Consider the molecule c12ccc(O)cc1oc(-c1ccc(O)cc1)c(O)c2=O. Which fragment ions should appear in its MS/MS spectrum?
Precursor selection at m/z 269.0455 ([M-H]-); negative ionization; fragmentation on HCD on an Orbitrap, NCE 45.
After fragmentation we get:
ABUNDANT, 30-100%:
269.0447
LESS ABUNDANT, 5-30%:
91.0185, 93.0341, 121.0291, 135.0082, 169.0655, 195.0446, 196.0525, 213.0552, 223.0389, 224.0473, 239.0342
